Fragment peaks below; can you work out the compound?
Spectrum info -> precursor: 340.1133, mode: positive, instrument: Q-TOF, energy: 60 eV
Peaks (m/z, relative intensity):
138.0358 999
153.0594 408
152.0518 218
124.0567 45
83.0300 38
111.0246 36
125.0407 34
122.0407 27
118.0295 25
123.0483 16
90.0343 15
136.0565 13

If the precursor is [M+H]+, then M = 340.1133 - 1.0073 = 339.1060 Da.
formula_candidates=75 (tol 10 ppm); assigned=C15H18FN3O3S; error=+2.2 ppm; rdbe=8
Annotated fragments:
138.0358 C7H5FNO+, loss of C8H14N2O2S
125.0407 C7H6FO+, loss of C8H13N3O2S
124.0567 C7H7FN+, loss of C8H12N2O3S
111.0246 C6H4FO+, loss of C9H15N3O2S
83.0300 C5H4F+, loss of C10H15N3O3S
So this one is 5-fluoro-4-{[1-(2-methylpropyl)-1H-imidazol-4-yl]sulfonyl}-3,4-dihydro-2H-1,4-benzoxazine, C15H18FN3O3S, with SMILES CC(C)Cn1cnc(S(=O)(=O)N2CCOc3cccc(F)c32)c1.
